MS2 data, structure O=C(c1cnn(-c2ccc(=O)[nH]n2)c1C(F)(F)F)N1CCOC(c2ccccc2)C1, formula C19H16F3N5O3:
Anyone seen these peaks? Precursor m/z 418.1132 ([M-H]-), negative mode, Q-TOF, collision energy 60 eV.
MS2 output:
│ Product m/z │ norm. int. % │
│ 106.004 │ 3 │
│ 134.009 │ 16 │
│ 135.018 │ 5 │
│ 138.011 │ 4 │
│ 162.004 │ 12 │
│ 218.055 │ 2 │
│ 254.097 │ 4 │
│ 324.096 │ 100 │
